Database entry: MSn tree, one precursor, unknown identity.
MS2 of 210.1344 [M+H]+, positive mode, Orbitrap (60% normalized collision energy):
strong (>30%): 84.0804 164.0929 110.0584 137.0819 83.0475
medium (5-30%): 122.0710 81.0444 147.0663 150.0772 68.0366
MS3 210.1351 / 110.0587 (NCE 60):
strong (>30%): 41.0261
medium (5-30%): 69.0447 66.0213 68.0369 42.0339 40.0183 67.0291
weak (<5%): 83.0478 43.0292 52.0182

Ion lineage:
C9H16N5O+, minus C5H10NO gives C4H6N4+
Question: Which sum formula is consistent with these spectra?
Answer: C9H15N5O
Question: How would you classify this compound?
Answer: Amines
Question: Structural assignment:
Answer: N=c1nc(N2CCCCC2)cc(N)n1O
Question: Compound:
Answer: minoxidil
